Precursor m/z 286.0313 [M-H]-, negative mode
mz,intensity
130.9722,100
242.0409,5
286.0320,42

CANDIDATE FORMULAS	C12H14ClNO3S (+1.0 ppm), C12H12Cl2FN3 (-2.3 ppm), C8H12F2NO6P (+5.4 ppm), C9H13Cl2F2N3O (-6.3 ppm), C8H16Cl2N3O2P (+10.0 ppm); 46 CHNOPSFCl formulas within 10 ppm
FORMULA	C12H14ClNO3S
FRAGMENTS	242.0409 C11H13ClNOS-, 130.9722 C5H4ClS-
SMILES	OC(=O)C1CN(C(=O)c2scc(C)c2Cl)CC1C
NAME	rac-(3R,4R)-1-(3-chloro-4-methylthiophene-2-carbonyl)-4-methylpyrrolidine-3-carboxylic acid
INSTRUMENT	Bruker timsTOF Pro 2
COLLISION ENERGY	20 eV
CCS	170.3
